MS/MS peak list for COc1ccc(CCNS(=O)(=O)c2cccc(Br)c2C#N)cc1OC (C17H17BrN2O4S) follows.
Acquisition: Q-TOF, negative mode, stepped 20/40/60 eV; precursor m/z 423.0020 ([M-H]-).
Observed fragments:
strong (>30%): 78.9185 121.0292 359.0402 423.0028
medium (5-30%): 136.0528 179.9457 194.9556 243.9077
weak (<5%): 148.0404 395.9923
